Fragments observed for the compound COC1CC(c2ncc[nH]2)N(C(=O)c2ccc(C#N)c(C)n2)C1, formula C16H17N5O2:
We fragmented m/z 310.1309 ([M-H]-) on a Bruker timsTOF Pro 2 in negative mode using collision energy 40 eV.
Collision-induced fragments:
105.0454 ... 0.80 = C6H5N2-
117.0463 ... 1.00 = C7H5N2-
118.0542 ... 0.08 = C7H6N2-
132.0563 ... 0.17 = C7H6N3-
142.0407 ... 0.49 = C8H4N3-
160.0503 ... 0.41
171.0421 ... 0.08
Collision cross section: 171.8
